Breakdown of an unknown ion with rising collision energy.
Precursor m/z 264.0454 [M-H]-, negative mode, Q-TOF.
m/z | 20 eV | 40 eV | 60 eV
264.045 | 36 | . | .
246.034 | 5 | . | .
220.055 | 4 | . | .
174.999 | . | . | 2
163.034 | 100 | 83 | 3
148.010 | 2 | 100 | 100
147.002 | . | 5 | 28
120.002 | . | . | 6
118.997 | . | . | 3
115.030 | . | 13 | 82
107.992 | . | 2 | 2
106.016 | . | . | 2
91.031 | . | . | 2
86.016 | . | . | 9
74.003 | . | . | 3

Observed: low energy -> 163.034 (C8H7N2S-) base peak; high energy -> 148.010 (C7H4N2S-) base peak.
1. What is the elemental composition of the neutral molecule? C11H11N3O3S
2. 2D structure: C(=O)(NCC(=O)O)c1cn(C)nc1-c1cccs1
